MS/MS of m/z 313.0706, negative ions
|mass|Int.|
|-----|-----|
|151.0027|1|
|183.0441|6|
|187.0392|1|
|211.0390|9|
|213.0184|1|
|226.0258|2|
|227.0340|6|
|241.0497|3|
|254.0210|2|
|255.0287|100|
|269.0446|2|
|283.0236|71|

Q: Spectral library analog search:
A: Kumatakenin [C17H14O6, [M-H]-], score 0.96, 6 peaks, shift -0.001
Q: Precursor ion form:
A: [M-H]-
Q: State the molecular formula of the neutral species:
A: C17H14O6
Q: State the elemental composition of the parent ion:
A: C17H13O6-
Q: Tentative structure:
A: COc1ccc(-c2oc3cc(O)cc(O)c3c(=O)c2OC)cc1
Q: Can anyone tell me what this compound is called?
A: Ermanin
Q: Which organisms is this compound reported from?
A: Tanacetum microphyllum, Agnorhiza bolanderi, Zingiber zerumbet, Zingiber ottensii and others
Q: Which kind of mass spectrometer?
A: Orbitrap ID-X
Q: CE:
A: NCE 60%
